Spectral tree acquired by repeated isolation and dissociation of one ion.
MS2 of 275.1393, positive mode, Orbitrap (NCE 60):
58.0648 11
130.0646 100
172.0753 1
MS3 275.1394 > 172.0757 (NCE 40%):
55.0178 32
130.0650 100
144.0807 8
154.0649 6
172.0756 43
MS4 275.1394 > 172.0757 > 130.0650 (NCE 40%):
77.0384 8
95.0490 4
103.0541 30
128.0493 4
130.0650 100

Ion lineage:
C15H19N2O3+ -(C4H9NO2)-> C11H10NO+ -(C2H2O)-> C9H8N+
ADDUCT	[M+H]+
FORMULA	C15H18N2O3
SMILES	CCC(NC(=O)CCc1c[nH]c2ccccc12)C(=O)O
